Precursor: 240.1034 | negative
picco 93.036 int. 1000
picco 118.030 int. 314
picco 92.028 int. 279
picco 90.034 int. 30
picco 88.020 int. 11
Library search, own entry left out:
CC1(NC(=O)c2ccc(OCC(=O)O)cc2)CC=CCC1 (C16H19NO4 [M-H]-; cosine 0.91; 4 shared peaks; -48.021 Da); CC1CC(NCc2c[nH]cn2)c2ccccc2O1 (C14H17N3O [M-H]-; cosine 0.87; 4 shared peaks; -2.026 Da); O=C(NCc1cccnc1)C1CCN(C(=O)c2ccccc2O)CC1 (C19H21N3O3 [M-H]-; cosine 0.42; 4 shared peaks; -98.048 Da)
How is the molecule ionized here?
[M-H]-
Computed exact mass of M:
241.1103
Which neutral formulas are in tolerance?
C7H17ClFN5O (+0.5 ppm), C6H17FN5O2P (+1.2 ppm), C15H15NO2 (+1.6 ppm), C12H16FNO3 (-3.1 ppm), C7H20ClN5S (-8.8 ppm); 14 CHNOPSFCl formulas within 10 ppm
What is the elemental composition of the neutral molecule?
C15H15NO2
Identify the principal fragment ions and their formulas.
118.030 C7H4NO-, 93.036 C6H5O-, 92.028 C6H4O-, 90.034 C6H4N-
Functional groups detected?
amide; phenol; benzene ring
Putative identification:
3-hydroxy-N-[(4-methylphenyl)methyl]benzamide
Structure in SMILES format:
Cc1ccc(CNC(=O)c2cccc(O)c2)cc1
Instrument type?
Bruker timsTOF Pro 2
Which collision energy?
60 eV
Collision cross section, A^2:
167.2
